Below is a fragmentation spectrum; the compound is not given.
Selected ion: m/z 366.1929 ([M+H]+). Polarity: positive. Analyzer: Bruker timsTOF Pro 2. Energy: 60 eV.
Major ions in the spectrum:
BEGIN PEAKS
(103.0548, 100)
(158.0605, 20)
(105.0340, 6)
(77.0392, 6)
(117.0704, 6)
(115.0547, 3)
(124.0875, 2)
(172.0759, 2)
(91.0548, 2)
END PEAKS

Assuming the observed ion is [M+H]+, M is 366.1929 - 1.0073 = 365.1856 Da.
formula_candidates=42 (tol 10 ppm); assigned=C20H23N5O2; error=+1.2 ppm; rdbe=12
Product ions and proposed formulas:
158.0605 C10H8NO+, loss of C10H16N4O
77.0392 C6H5+, loss of C14H19N5O2; phenyl
The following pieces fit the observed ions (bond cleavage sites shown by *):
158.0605 *Cc1ncc(-c2ccccc2)o1
77.0392 *c1ccccc1
Conclusion: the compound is C(CC(=O)N1CCN(c2cnn(C)c2)CC1)c1ncc(-c2ccccc2)o1, formula C20H23N5O2.
